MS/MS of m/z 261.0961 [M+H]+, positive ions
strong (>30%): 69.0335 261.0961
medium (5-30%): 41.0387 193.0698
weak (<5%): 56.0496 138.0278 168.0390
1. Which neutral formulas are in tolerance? C10H11F3N4O (+1.3 ppm), C12H15ClF2N2 (-1.4 ppm), C12H17FO3S (+2.2 ppm), C11H16O7 (-3.0 ppm); 11 CHNOPSFCl formulas within 5 ppm
2. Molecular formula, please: C10H11F3N4O
3. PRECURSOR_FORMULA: C10H12F3N4O+
4. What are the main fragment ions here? 193.0698 C6H8F3N4+, 69.0335 C4H5O+, 56.0496 C3H6N+, 41.0387 C3H5+
5. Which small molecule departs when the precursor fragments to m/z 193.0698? C4H4O
6. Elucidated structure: c1(C(F)(F)F)nnc2n1CCN(C(=O)C1CC1)C2
7. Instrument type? Orbitrap ID-X
8. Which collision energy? NCE 20/30/60 merged
